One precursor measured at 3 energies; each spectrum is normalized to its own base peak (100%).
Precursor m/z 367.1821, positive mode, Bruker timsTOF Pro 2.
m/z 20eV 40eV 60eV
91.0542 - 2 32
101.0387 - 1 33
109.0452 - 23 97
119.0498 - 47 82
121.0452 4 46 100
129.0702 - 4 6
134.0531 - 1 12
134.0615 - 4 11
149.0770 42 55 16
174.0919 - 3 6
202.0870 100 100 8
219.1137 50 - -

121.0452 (C8H6F+) becomes the base peak at high energy, while 202.0870 (C12H12NO2+) holds that role at low energy.
Q: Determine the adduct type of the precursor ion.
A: [M+H]+
Q: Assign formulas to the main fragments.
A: 219.1137 C12H15N2O2+; 202.0870 C12H12NO2+; 149.0770 C10H10F+; 134.0531 C9H7F+; 121.0452 C8H6F+; 109.0452 C7H6F+; 101.0387 C8H5+; 91.0542 C7H7+
Q: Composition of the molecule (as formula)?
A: C22H23FN2O2
Q: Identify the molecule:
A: N-[1-(4-fluorophenyl)cyclobutyl]-3-[(2-oxopyrrolidin-1-yl)methyl]benzamide
Q: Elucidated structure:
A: O=C(NC1(c2ccc(F)cc2)CCC1)c1cccc(CN2CCCC2=O)c1
